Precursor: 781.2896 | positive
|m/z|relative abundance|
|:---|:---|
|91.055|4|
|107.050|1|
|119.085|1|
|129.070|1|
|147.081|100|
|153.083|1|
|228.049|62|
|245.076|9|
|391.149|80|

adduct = [2M+H]+
formula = C20H23FN2O3S
rdbe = 10
smiles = O=S1(=O)CCCN1c1ccc(CNC2CCCOc3ccccc32)cc1F
instrument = Bruker timsTOF Pro 2
collision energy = stepped 20/40/60 eV
ccs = 258.1
